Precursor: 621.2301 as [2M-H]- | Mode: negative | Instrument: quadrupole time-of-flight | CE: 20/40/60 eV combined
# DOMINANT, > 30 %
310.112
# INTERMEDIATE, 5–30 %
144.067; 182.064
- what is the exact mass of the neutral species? 311.1191
- Chemical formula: C15H21NO4S
- Write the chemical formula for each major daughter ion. 310.112 C15H20NO4S-, 182.064 C9H12NOS-, 144.067 C6H10NO3-
- Structure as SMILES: Cc1ccc(CCCC(=O)NC2(CC(=O)O)CCOC2)s1
